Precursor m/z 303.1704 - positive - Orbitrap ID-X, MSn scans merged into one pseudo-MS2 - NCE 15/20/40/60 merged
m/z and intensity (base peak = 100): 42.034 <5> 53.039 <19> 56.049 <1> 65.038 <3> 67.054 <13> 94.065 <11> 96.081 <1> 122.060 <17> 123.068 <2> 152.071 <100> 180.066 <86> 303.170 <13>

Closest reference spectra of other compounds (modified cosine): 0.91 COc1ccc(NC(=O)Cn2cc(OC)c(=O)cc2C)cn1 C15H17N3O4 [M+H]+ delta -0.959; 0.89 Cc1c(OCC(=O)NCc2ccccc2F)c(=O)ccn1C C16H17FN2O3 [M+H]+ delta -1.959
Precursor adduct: [M+H]+
Candidate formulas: C8H24FN6O3P (-0.1 ppm), C17H22N2O3 (+0.3 ppm), C15H24F2N2S (+1.0 ppm), C11H23N6O2P (+3.7 ppm); 12 CHNOPSFCl formulas within 5 ppm
Proposed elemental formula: C17H22N2O3
Which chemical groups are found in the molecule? amide, methoxy, pyridine
Propose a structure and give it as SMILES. COc1cn(CC(=O)NCC2CC3C=CC2C3)c(C)cc1=O
